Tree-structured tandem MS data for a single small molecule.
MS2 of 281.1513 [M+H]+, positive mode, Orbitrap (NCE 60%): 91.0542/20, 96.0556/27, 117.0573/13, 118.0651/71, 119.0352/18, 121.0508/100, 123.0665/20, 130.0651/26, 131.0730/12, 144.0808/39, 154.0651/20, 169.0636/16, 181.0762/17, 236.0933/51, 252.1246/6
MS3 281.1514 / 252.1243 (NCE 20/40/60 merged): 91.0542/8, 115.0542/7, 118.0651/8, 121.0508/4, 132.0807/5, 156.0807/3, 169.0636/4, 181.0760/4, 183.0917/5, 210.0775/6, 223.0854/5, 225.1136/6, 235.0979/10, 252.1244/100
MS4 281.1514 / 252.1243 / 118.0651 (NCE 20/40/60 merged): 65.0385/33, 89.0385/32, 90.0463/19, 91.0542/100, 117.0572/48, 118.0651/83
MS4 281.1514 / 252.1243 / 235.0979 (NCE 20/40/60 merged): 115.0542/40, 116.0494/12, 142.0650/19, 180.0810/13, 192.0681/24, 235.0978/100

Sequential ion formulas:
C15H17N6+, minus CH3N gives C14H14N5+, minus C6H6N4 gives C8H8N+
C15H17N6+, minus CH3N gives C14H14N5+, minus H3N gives C14H11N4+
Formula: C15H16N6
Smiles: NCCC1CN(c2ncnc3[nH]ncc23)c2ccccc21
